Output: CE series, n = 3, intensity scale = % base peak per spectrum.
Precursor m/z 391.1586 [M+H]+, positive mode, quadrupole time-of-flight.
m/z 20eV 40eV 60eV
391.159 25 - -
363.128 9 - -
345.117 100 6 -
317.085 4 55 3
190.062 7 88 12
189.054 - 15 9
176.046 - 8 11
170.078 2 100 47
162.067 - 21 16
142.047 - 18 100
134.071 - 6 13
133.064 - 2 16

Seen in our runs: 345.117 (C17H15F2N4O2+) tops the low-energy scan, 142.047 (C7H6F2N+) tops the high-energy scan.
Major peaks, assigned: 345.117 C17H15F2N4O2+, 317.085 C15H11F2N4O2+, 170.078 C9H10F2N+, 142.047 C7H6F2N+, 134.071 C7H8N3+. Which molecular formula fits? C19H20F2N4O3. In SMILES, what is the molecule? CCOC(=O)c1c(C)nn2c(=O)cc(CN(CC)c3ccc(F)c(F)c3)[nH]c12.
